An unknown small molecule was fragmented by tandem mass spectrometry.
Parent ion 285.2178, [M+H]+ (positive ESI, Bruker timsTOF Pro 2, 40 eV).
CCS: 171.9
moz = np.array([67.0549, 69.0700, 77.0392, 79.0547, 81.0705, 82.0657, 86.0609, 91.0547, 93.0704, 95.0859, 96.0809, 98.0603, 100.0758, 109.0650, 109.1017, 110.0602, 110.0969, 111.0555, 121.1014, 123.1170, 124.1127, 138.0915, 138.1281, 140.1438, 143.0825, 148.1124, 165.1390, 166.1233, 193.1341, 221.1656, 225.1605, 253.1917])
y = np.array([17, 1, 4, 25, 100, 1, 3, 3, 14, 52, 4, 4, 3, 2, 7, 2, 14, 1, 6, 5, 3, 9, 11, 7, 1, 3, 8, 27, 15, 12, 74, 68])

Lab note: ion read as [M+H]+, so M = 285.2178 - 1.0073 = 284.2105 Da.
Accurate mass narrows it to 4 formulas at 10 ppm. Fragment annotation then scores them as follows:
C15H28N2O3 +1.9 ppm, 92%
C13H25FN6 -6.9 ppm, 57%
C8H25FN8O2 +7.3 ppm, 29%
Fragment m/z 225.1605 (C12H21N2O2+) is derivable from C15H28N2O3 only; C13H25FN6 lacks the atoms for it.
The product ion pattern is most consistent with C15H28N2O3 (mass error +1.9 ppm, RDBE 3).
Breaking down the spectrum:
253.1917 C14H25N2O2+, loss of methanol (CH4O)
225.1605 C12H21N2O2+, loss of C3H8O
166.1233 C10H16NO+, loss of C5H13NO2
95.0859 C7H11+, loss of C8H18N2O3
81.0705 C6H9+, loss of C9H20N2O3
79.0547 C6H7+, loss of C9H22N2O3
67.0549 C5H7+, loss of C10H22N2O3
Top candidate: 4-cyclobutyl-N-(1,3-dimethoxypropan-2-yl)piperidine-1-carboxamide, C15H28N2O3, SMILES COCC(COC)NC(=O)N1CCC(C2CCC2)CC1
